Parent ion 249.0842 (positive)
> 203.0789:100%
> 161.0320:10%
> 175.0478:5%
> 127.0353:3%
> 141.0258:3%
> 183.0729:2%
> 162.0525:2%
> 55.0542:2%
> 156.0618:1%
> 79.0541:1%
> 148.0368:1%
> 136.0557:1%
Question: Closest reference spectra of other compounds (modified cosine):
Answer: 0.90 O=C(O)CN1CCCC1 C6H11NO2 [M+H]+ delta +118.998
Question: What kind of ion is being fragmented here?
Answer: [M+H]+
Question: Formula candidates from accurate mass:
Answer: C8H8N8O2 (-0.4 ppm), C10H11F3N2O2 (-1.4 ppm), C11H15F2O2P (-3.4 ppm); 9 CHNOPSFCl formulas within 5 ppm
Question: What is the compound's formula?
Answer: C10H11F3N2O2
Question: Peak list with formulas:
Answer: 203.0789 C9H10F3N2+; 175.0478 C7H6F3N2+; 161.0320 C6H4F3N2+
Question: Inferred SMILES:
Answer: O=C(O)Cn1nc(C(F)(F)F)c2c1CCCC2
Question: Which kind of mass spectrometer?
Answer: Orbitrap ID-X
Question: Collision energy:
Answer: NCE 45
